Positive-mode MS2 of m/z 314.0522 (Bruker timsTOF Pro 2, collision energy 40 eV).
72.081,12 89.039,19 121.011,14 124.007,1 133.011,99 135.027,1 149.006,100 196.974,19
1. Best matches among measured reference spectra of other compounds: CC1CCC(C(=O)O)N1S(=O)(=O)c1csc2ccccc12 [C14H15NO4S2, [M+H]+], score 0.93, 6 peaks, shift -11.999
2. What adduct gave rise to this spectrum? [M+H]+
3. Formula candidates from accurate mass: C13H15NO4S2 (+2.2 ppm), C7H13Cl2N7O3 (-2.5 ppm), C15H14Cl2FNO (+4.1 ppm), C13H8ClN7O (-9.5 ppm); 68 CHNOPSFCl formulas within 10 ppm
4. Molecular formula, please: C13H15NO4S2
5. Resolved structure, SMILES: CCN(C(C)C(=O)O)S(=O)(=O)c1csc2ccccc12
